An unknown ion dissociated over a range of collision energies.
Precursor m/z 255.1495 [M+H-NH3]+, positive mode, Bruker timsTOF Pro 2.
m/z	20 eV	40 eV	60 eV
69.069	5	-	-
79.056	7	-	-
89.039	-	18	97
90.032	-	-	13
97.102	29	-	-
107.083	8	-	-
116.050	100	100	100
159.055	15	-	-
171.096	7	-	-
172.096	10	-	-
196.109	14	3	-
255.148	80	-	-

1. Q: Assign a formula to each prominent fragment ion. 116.050 C8H6N+, 97.102 C7H13+, 89.039 C7H5+
2. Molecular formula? C16H21N3O
3. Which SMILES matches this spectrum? N#Cc1cccc(CNC2CCCCCC2C(N)=O)c1
